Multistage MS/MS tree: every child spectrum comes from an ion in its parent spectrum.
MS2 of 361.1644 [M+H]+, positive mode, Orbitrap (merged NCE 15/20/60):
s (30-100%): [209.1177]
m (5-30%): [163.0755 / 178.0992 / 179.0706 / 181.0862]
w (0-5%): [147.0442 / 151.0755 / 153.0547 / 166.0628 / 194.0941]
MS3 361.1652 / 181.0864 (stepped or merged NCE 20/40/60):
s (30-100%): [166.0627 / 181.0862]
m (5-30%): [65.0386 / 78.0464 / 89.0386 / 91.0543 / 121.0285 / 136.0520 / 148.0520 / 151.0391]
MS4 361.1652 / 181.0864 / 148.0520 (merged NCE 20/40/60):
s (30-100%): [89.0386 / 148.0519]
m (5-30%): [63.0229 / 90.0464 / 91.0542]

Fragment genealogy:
C20H25O6+, minus C10H12O3 gives C10H13O3+, minus CH5O gives C9H8O2+
1. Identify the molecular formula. C20H24O6
2. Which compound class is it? Benzene and substituted derivatives / Phenylpropanes
3. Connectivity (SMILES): COc1cc(C=O)ccc1OC(C)Cc1cc(OC)c(OC)c(OC)c1
